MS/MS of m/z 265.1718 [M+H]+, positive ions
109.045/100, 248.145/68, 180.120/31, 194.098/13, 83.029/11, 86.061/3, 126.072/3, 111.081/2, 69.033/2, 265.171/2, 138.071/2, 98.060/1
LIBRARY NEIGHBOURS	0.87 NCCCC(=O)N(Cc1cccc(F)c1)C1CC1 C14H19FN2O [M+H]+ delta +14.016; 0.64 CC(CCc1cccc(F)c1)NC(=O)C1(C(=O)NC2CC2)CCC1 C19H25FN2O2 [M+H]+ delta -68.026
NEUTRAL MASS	264.1638
FORMULA	C15H21FN2O
PRECURSOR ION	C15H22FN2O+
NEUTRAL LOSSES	H3N (ammonia) to 248.145
SMILES	NCCCC(=O)N(Cc1ccccc1F)C1CCC1
INSTRUMENT	Bruker timsTOF Pro 2
COLLISION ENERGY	stepped 20/40/60 eV
CCS	163.3
